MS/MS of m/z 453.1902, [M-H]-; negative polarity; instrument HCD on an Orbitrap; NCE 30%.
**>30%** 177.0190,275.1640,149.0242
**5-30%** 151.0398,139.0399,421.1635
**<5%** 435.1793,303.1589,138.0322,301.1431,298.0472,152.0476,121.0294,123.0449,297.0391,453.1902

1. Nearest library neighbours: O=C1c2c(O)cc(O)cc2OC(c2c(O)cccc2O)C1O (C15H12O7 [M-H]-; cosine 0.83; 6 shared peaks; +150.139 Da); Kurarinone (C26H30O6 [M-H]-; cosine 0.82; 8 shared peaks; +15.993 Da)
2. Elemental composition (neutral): C26H30O7
3. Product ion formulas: 275.1640 C17H23O3-, 177.0190 C9H5O4-, 149.0242 C8H5O3-
4. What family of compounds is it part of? Flavans
5. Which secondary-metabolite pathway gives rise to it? Shikimates and Phenylpropanoids / Flavonoids
6. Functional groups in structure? ketone; phenol; alcohol; methoxy; benzene ring; prenyl
7. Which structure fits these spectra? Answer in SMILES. C(C=C(C)C)C(Cc1c(O)cc(OC)c2c1OC(c1ccc(O)cc1O)C(O)C2=O)C(=C)C
8. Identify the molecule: Kushenol I
9. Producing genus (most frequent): Sophora
